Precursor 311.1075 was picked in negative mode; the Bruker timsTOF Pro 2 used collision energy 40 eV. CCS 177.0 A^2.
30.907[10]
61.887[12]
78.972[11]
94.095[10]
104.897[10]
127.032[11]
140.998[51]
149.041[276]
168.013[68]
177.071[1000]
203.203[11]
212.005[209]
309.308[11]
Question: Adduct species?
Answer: [M-H]-
Question: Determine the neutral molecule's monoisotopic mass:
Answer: 312.1144
Question: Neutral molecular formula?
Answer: C14H20N2O4S
Question: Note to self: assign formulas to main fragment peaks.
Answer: 168.013 C7H6NO2S-
Question: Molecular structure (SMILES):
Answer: CCN(CC1CC1)S(=O)(=O)NCc1cccc(C(=O)O)c1
